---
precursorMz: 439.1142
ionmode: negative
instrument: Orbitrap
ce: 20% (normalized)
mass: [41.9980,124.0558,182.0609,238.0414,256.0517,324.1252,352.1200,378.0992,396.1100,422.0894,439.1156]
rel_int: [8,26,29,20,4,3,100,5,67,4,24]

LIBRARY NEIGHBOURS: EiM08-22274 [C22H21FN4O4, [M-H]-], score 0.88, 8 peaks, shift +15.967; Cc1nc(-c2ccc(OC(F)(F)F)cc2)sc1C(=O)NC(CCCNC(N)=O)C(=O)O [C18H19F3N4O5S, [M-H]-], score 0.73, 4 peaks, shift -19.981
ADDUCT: [M+HCOO]-
FORMULA: C22H19FN2O2S
